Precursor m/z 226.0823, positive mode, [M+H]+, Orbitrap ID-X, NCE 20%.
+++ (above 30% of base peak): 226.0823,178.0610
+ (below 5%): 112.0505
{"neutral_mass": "225.0750", "candidate_formulas": "C9H11N3O4 (+0.3 ppm), C7H13F2N3OS (+1.3 ppm), C9H17ClFNS (-1.8 ppm), C6H12FN3O5 (-4.8 ppm)", "formula": "C9H11N3O4", "precursor_ion": "C9H12N3O4+", "fragments": "178.0610 C8H8N3O2+", "smiles": "N=c1ccn2c(n1)OC1C(O)C(CO)OC12", "name": "Ancitabine"}
